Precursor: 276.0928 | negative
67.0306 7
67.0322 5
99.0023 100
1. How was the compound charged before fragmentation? [M-H]-
2. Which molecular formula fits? C12H15N5OS
3. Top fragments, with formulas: 99.0023 C3H3N2S-
4. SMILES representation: CN(C)c1ncccc1CNC(=O)Nc1nccs1
5. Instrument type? Bruker timsTOF Pro 2
6. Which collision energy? 40 eV
7. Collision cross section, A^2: 169.6
